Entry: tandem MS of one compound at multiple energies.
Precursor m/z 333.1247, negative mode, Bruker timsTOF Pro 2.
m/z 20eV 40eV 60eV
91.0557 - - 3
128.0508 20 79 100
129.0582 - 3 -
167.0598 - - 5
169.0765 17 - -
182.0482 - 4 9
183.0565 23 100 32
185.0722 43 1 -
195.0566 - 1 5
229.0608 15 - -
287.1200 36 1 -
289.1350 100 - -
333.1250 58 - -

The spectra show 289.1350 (C19H17N2O-) as the strongest signal at low energy, with 128.0508 (C9H6N-) taking its place at high energy.
State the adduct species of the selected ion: [M-H]-
Annotate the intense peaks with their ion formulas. 289.1350 C19H17N2O-; 287.1200 C19H15N2O-; 229.0608 C12H9N2O3-; 185.0722 C11H9N2O-; 183.0565 C11H7N2O-; 169.0765 C11H9N2-; 128.0508 C9H6N-
Deduce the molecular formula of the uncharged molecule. C20H18N2O3
What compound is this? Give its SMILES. C(Cc1ccccc1)N(CC(=O)O)C(=O)c1cccc2cnccc12
